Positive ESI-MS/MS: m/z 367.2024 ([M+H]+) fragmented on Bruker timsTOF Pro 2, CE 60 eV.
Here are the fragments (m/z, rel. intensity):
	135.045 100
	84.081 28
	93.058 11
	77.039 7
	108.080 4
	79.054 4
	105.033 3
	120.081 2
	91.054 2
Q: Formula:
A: C22H26N2O3
Q: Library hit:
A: 3-(1,3-dioxaindan-5-yl)-1-{4-[methyl(phenyl)amino]piperidin-1-yl}propan-1-one
Q: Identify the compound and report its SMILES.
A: CN(c1ccccc1)C1CCN(C(=O)CCc2ccc3c(c2)OCO3)CC1
